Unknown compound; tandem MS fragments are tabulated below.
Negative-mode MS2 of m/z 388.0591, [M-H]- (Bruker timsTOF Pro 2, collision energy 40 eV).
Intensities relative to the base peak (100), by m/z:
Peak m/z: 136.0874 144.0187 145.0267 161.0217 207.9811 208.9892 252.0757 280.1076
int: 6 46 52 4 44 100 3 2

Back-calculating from [M-H]-, 388.0591 + 1.0073 yields a neutral mass of 389.0664 Da.
Of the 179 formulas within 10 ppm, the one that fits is C15H14F3N3O4S (+1.7 ppm, RDBE 9).
Fragment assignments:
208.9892 C7H4F3O2S-, loss of C8H9N3O2
161.0217 C7H4F3O-, loss of C8H9N3O3S
145.0267 C7H4F3-, loss of C8H9N3O4S
136.0874 C7H10N3-, loss of C8H3F3O4S
Bond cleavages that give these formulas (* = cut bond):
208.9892 *c1ccc(S(*)(=O)=O)cc1C(F)(F)F
145.0267 *c1ccc(*)c(C(F)(F)F)c1
136.0874 *Nc1cc2n(n1)CCCC2
Our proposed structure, O=C(O)c1ccc(S(=O)(=O)Nc2cc3n(n2)CCCC3)cc1C(F)(F)F, matches the formula C15H14F3N3O4S.
